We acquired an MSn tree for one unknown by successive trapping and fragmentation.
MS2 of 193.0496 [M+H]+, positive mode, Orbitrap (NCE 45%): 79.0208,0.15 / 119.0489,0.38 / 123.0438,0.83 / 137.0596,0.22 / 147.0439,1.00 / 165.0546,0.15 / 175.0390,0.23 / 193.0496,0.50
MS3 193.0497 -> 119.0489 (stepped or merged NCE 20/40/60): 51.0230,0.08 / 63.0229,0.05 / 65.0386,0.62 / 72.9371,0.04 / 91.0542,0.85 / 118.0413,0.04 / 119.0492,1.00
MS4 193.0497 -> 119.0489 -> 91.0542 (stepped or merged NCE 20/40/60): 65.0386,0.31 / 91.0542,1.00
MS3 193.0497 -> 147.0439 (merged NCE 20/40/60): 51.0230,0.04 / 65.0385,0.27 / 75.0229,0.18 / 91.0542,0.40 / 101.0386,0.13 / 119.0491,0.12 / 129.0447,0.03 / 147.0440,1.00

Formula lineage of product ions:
C10H9O4+ -(CH2O2)-> C9H7O2+
Chemical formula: C10H8O4
Pathway/superclass/class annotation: Polyketides > Naphthalenes > Naphthalenes and derivatives
Compound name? 1,3,6,8-Tetrahydroxynaphthalene
Deduced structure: Oc1cc(O)c2c(O)cc(O)cc2c1
